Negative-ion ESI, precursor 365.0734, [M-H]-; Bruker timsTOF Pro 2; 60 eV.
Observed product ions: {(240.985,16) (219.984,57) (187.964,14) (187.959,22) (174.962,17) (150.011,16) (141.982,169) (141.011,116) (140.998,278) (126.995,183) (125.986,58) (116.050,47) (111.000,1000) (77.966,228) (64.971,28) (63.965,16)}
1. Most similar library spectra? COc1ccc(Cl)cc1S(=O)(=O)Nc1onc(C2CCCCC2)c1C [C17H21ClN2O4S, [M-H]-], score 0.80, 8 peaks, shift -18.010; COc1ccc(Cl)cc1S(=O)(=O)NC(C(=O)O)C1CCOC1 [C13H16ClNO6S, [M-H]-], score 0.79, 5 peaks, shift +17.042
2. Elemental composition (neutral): C17H19ClN2O3S
3. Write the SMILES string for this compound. COc1ccc(Cl)cc1S(=O)(=O)NC1CNCC1c1ccccc1
4. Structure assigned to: rac-5-chloro-2-methoxy-N-[(3R,4S)-4-phenylpyrrolidin-3-yl]benzene-1-sulfonamide
